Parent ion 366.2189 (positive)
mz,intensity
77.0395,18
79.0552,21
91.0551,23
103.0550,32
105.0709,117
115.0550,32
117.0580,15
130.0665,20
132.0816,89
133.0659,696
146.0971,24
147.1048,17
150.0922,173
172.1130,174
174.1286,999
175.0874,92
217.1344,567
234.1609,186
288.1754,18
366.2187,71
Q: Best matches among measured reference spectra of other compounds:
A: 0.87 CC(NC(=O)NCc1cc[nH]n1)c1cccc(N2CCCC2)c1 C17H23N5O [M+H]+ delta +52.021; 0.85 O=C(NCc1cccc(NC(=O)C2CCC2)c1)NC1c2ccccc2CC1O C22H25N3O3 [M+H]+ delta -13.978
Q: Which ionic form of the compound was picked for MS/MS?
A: [M+H]+
Q: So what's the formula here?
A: C22H27N3O2
Q: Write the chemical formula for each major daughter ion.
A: 234.1609 C13H20N3O+; 217.1344 C13H17N2O+; 174.1286 C12H16N+; 172.1130 C12H14N+; 133.0659 C9H9O+
Q: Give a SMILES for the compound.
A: c12ccccc1C(NC(=O)NC(C)c1cccc(N3CCCC3)c1)C(O)C2
Q: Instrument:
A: Bruker timsTOF Pro 2
Q: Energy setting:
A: stepped 20/40/60 eV
